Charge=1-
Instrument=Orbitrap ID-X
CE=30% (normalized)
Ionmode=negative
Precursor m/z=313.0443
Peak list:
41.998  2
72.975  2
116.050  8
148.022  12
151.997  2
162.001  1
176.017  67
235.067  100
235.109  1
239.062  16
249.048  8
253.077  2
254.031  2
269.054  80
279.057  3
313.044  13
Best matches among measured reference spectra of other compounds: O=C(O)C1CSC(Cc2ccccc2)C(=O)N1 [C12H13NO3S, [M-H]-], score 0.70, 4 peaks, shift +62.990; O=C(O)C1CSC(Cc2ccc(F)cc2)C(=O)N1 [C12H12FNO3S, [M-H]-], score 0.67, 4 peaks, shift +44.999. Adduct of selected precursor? [M-H]-. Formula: C16H11FN2O2S. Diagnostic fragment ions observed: 41.998 = cyanate. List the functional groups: lactam, thioether, benzene ring, aryl fluoride. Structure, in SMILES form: O=C1CSC2(C(=O)Nc3ccccc32)N1c1cccc(F)c1.
